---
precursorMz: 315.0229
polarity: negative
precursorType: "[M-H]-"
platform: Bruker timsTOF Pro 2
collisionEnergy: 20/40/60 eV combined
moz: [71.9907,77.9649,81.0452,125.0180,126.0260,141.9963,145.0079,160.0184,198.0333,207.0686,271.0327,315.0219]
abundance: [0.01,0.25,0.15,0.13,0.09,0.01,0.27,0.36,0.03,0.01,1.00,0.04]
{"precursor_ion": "C10H11N4O4S2-", "fragments": "271.0327 C9H11N4O2S2-; 160.0184 C4H6N3O2S-; 145.0079 C4H5N2O2S-; 126.0260 C5H6N2S-; 125.0180 C5H5N2S-; 81.0452 C4H5N2-; 77.9649 NO2S-", "formula": "C10H12N4O4S2", "groups": "carboxylic acid, sulfonamide, pyrazole, thiazole", "smiles": "Cc1sc(CNS(=O)(=O)c2cnn(C)c2)nc1C(=O)O"}
